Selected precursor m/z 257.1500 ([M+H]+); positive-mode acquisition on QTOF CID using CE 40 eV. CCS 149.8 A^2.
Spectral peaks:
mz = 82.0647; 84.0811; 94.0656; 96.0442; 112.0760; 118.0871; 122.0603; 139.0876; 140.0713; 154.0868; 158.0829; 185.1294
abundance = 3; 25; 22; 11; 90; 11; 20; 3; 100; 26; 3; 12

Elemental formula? C12H20N2O4
SMILES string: CCN(CCC(=O)O)C(=O)C1CCN(C)C(=O)C1
